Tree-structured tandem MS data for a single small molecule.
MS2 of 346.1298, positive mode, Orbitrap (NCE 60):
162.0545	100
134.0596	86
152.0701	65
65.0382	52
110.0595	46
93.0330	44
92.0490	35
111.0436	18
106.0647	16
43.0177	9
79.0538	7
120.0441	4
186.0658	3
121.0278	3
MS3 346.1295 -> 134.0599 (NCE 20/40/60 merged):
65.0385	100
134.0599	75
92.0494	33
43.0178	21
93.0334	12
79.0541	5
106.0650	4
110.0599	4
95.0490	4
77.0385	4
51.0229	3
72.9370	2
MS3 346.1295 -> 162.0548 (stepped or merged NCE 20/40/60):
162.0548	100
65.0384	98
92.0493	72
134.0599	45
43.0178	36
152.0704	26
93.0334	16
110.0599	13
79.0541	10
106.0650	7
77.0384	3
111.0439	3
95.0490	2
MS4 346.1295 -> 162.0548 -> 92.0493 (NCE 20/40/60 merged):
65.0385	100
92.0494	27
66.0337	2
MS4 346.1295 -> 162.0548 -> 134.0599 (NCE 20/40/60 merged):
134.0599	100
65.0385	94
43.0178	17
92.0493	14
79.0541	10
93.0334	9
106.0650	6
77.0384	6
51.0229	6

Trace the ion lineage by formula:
C19H16N5O2+ -(C11H8N4O)-> C8H8NO+
{"adduct": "[M+H]+", "formula": "C19H15N5O2", "smiles": "CC(=O)Nc1cccc(-c2nc(-c3cccc(-c4ccn[nH]4)c3)no2)c1", "name": "N-(3-{3-[3-(1H-PYRAZOL-5-YL)PHENYL]-1,2,4-OXADIAZOL-5-YL}PHENYL)ACETAMIDE"}
